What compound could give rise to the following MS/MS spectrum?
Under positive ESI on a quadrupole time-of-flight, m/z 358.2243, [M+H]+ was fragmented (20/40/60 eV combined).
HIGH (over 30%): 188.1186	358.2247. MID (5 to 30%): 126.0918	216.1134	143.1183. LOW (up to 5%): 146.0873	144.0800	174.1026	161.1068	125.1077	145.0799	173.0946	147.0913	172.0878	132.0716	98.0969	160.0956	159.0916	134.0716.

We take [M+H]+, so the intact neutral weighs 358.2243 - 1.0073 = 357.2170 Da.
Got 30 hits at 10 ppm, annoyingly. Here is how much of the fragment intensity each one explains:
C10H29FN9O2P +1.2 ppm, 92%
C19H27N5O2 +1.5 ppm, 96%
C17H26F3N5 +8.4 ppm, 95%
C14H25F2N9 -8.6 ppm, 95%
C19H27N5O2 is favoured by the fragmentation data (+1.5 ppm; RDBE 9).
Peak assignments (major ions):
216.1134 C12H14N3O+, loss of C7H14N2O
188.1186 C11H14N3+, loss of C8H14N2O2
143.1183 C7H15N2O+, loss of C12H13N3O
126.0918 C7H12NO+, loss of C12H16N4O
Formula C19H27N5O2 - structure O=C1CCCN1CC(C)NC(=O)Cc1c(C)nc2c(c(C)nn2C)c1C.
